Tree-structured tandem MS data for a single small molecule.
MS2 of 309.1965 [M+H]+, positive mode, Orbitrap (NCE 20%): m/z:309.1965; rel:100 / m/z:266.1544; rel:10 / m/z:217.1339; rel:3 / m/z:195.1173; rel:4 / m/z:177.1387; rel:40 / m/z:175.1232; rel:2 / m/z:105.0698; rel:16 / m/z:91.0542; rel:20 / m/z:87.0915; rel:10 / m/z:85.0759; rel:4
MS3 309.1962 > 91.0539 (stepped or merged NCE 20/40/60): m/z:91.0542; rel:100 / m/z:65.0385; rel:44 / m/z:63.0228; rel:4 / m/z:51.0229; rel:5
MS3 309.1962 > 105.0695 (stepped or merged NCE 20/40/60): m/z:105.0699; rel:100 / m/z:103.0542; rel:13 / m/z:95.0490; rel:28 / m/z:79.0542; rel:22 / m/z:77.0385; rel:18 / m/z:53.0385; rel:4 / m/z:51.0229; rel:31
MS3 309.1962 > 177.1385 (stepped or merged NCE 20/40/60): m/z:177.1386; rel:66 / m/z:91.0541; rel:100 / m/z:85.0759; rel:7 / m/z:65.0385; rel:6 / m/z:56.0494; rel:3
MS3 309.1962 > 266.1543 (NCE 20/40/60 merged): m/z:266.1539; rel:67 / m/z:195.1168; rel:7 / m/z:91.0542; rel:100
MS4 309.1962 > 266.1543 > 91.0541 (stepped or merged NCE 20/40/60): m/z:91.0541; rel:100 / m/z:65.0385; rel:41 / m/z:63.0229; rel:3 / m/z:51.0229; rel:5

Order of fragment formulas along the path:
C20H25N2O+ -(C13H18N2O)-> C7H7+
C20H25N2O+ -(C12H16N2O)-> C8H9+
C20H25N2O+ -(C9H8O)-> C11H17N2+
C20H25N2O+ -(C2H5N)-> C18H20NO+ -(C11H13NO)-> C7H7+
Q: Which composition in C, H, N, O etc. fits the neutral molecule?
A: C20H24N2O
Q: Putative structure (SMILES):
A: c1ccc(CN2CCN(C(=O)C(C)c3ccccc3)CC2)cc1
Q: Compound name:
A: 1-benzyl-4-(2-phenylpropanoyl)piperazine
